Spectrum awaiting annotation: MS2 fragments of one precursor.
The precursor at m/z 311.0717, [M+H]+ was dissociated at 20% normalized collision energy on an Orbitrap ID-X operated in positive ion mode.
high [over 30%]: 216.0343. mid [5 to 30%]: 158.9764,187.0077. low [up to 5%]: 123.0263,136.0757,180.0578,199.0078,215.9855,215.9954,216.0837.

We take [M+H]+, so the intact neutral weighs 311.0717 - 1.0073 = 310.0644 Da.
Formula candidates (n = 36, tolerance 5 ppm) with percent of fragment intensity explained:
C10H13ClF2N4O3 0.0 ppm, 99%
C9H13F2N4O4P +0.6 ppm, 99%
C11H11FN6O2S -1.3 ppm, 99%
C15H16Cl2N2O +1.5 ppm, 99%
C15H16Cl2N2O and C10H13ClF2N4O3 explain the fragments about equally well. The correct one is C15H16Cl2N2O (+1.5 ppm, RDBE 8).
The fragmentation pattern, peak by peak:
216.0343 C10H12Cl2N+, loss of C5H5NO
187.0077 C9H9Cl2+, loss of C6H8N2O
158.9764 C7H5Cl2+, loss of C8H12N2O
Which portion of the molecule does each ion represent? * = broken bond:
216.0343 *C(C)CNCc1ccc(Cl)c(Cl)c1
158.9764 *Cc1ccc(Cl)c(Cl)c1
Identified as CC(CNCc1ccc(Cl)c(Cl)c1)Oc1ccccn1 (molecular formula C15H16Cl2N2O).
